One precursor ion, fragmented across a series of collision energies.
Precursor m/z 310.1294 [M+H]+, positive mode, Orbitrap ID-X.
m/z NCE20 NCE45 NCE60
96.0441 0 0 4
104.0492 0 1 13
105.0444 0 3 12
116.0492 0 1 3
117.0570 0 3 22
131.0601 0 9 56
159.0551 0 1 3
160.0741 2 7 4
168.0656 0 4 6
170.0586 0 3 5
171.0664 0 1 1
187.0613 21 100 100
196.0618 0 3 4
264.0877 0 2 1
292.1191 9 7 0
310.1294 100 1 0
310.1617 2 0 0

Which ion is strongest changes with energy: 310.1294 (C16H16N5O2+) at the low end, 187.0613 (C9H7N4O+) at the high end.
formula: C16H15N5O2
smiles: O=C(Nc1cn[nH]c1-c1ccccn1)c1noc2c1CCCC2
